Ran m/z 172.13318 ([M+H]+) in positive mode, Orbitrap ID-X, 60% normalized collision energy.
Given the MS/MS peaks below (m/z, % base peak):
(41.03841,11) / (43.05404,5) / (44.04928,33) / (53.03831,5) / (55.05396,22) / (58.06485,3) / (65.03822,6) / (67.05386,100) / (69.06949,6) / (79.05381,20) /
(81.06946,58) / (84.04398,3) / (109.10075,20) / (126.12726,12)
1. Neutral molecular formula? C9H17NO2
2. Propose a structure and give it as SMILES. CC(N)(C(=O)O)C1CCCCC1
